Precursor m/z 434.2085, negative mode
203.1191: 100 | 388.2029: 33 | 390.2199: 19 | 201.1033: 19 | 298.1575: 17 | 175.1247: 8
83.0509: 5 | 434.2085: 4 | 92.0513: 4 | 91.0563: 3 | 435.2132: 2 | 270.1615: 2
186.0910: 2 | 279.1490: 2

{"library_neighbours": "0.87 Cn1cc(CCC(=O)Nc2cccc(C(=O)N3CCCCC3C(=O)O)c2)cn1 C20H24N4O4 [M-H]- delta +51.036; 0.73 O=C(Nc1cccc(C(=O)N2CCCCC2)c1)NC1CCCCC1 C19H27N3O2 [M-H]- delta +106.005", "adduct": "[M-H]-", "neutral_mass": "435.2158", "formula": "C25H29N3O4", "fragments": "390.2199 C24H28N3O2-, 388.2029 C24H26N3O2-, 298.1575 C17H20N3O2-, 203.1191 C12H15N2O-, 201.1033 C12H13N2O-", "smiles": "O=C(Nc1cccc(C(=O)N2CCCCC2C(=O)O)c1)C1CCCN1Cc1ccccc1", "instrument": "Bruker timsTOF Pro 2", "collision_energy": "40 eV", "ccs": "207.5"}
